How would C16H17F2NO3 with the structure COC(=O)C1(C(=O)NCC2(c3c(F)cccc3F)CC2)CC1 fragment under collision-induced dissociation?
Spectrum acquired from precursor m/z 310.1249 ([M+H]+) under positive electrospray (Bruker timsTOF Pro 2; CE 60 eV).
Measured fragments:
95.013 : 0.04
99.024 : 0.03
101.020 : 0.06
107.030 : 0.03
119.030 : 0.06
127.036 : 1.00 C7H5F2+
139.036 : 0.04 C8H5F2+
Collision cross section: 165.9
